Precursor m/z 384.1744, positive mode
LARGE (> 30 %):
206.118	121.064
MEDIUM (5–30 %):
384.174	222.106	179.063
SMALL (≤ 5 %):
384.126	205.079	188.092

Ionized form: [M+H]+
Which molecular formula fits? C21H25N3O2S
Report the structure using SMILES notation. COc1ccc(CCC(=O)NCCn2nc(C)c(-c3cccs3)c2C)cc1
Which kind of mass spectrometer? Orbitrap ID-X
CE: stepped or merged NCE 20/30/60
